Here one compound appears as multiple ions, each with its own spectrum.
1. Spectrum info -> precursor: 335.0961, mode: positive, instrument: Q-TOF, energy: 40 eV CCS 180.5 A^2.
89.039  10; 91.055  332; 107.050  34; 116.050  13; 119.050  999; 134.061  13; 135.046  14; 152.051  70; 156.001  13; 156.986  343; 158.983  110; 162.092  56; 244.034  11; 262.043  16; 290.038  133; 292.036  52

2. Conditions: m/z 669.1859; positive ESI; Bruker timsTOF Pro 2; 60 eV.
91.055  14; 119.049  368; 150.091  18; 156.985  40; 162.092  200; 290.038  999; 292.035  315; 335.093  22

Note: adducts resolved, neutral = 334.0888 from 335.0961 as [M+H]+; 334.0893 from 669.1859 as [2M+H]+.
Formula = C17H16ClFN2O2
Fragments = from the [2M+H]+ precursor, 290.038 C15H10ClFNO2+; 162.092 C10H12NO+; 156.985 C7H3ClFO+; 119.049 C8H7O+
Smiles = CCNC(=O)c1cccc(CNC(=O)c2cc(Cl)ccc2F)c1
